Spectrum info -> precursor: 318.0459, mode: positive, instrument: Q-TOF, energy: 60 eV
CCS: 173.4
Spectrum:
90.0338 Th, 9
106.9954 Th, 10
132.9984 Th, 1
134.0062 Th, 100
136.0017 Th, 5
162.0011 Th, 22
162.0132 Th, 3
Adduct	[M+H]+
Formula	C15H12ClN3OS
Smiles	C(c1cc(Cl)ccn1)N(C)C(=O)c1ccc2ncsc2c1
